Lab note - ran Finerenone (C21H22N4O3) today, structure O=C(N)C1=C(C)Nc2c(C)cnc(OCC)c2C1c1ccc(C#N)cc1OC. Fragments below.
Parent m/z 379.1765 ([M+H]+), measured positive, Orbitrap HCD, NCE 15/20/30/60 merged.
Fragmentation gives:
145.076   6.8 / 160.039   4.8 / 173.071   75.6 / 175.086   12.5 / 201.066   83.5 / 218.092   41.4 / 246.123   5.4 / 274.097   3.4 / 276.076   3.2 / 290.092   18.2 / 302.092   2.3 / 304.071   11.2 / 334.118   15.3 / 379.176   100.0
